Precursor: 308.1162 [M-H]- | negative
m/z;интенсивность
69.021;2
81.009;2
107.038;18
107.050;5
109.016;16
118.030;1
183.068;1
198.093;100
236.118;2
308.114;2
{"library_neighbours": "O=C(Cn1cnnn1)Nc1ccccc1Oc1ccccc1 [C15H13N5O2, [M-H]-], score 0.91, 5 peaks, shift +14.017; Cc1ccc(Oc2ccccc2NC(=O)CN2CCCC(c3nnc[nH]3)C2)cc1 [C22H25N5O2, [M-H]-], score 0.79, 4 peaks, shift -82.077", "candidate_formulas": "C11H18F3N5S (-0.1 ppm), C9H20F4N3O2P (+1.8 ppm), C16H15N5O2 (+2.9 ppm); 31 CHNOPSFCl formulas within 10 ppm", "formula": "C16H15N5O2", "fragments": "198.093 C13H12NO-; 109.016 C3HN4O-; 107.050 C7H7O-", "smiles": "Cc1ccc(Oc2ccccc2NC(=O)Cn2cnnn2)cc1", "instrument": "Bruker timsTOF Pro 2", "collision_energy": "stepped 20/40/60 eV", "ccs": "170.5"}
